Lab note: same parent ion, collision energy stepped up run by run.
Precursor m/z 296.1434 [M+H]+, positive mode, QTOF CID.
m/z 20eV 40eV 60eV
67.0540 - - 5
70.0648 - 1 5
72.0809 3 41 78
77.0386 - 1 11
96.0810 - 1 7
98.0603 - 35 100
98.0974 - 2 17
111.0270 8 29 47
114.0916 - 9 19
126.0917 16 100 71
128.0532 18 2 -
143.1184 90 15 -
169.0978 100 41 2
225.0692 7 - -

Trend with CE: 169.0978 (C8H13N2O2+) dominant early, 98.0603 (C5H8NO+) dominant late.
Q: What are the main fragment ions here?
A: 169.0978 C8H13N2O2+; 143.1184 C7H15N2O+; 128.0532 C6H10NS+; 126.0917 C7H12NO+; 114.0916 C6H12NO+; 111.0270 C6H7S+; 98.0974 C6H12N+; 98.0603 C5H8NO+
Q: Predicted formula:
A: C14H21N3O2S
Q: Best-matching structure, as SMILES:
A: O=C(NCCC(=O)N1CCCC1)NCCc1cccs1
